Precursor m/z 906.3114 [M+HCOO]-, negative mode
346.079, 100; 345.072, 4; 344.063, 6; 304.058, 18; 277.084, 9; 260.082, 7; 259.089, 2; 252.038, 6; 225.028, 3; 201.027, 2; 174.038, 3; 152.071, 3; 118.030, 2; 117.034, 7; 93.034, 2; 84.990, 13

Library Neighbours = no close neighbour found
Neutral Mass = 861.3132
Formula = C43H46F3N7O7S
Fragments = 84.990 CF3O-
Smiles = Cc1ncsc1-c1ccc(CNC(=O)C2CC(O)CN2C(=O)C(NC(=O)COCCOc2ccc(-c3cc(Nc4ccc(OC(F)(F)F)cc4)ncn3)cc2)C(C)(C)C)cc1
Instrument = Orbitrap ID-X
Collision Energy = 60% (normalized)
